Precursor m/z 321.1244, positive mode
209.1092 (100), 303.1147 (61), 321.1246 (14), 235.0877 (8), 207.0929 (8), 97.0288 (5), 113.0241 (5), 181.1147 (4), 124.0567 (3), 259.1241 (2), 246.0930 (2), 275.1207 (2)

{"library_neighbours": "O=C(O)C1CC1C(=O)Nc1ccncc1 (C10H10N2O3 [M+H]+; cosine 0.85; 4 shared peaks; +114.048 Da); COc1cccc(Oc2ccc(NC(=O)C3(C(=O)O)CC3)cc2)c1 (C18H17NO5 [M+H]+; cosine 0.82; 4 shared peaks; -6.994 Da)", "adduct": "[M+H]+", "neutral_mass": "320.1172", "formula": "C16H17FN2O4", "precursor_ion": "C16H18FN2O4+", "fragments": "303.1147 C16H16FN2O3+, 235.0877 C12H12FN2O2+, 209.1092 C11H14FN2O+", "neutral_losses": "H2O (water) to 303.1147", "groups": "carboxylic acid, amide, lactam, benzene ring, aryl fluoride", "smiles": "CN(C(=O)C1(C(=O)O)CC1)C1CCN(c2ccccc2F)C1=O", "instrument": "Bruker timsTOF Pro 2", "collision_energy": "20 eV", "ccs": "168.5"}
